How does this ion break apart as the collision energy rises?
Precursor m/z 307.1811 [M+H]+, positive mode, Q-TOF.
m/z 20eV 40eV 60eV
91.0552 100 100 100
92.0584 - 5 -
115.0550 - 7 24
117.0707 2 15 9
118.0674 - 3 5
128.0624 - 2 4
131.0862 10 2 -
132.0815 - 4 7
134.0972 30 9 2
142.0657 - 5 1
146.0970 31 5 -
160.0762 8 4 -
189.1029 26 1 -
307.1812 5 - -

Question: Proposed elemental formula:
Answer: C20H22N2O
Question: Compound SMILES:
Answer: CC1CN(C(=O)NC2(c3ccccc3)CC2)C1c1ccccc1
